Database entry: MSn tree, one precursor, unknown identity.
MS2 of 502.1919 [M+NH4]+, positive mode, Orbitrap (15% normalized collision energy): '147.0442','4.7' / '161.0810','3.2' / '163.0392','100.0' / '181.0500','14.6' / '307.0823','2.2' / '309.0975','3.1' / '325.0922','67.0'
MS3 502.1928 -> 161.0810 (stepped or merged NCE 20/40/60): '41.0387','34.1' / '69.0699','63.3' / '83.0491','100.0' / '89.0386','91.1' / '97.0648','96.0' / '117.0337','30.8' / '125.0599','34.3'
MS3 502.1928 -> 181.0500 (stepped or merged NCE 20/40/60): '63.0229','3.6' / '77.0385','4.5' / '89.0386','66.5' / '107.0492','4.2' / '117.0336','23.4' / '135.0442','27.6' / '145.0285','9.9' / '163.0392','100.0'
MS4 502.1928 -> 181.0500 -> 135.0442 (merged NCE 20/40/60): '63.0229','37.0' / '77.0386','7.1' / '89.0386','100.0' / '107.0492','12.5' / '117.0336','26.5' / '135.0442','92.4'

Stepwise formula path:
C22H32NO12+ -(C15H19NO8)-> C7H13O4+
C22H32NO12+ -(C13H23NO8)-> C9H9O4+ -(CH2O2)-> C8H7O2+
Write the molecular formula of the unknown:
C22H28O12
Give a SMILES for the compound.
CC(COC1OC(COC(=O)C=Cc2ccc(O)c(O)c2)C(O)C(O)C1O)C1(O)COC(=O)C1
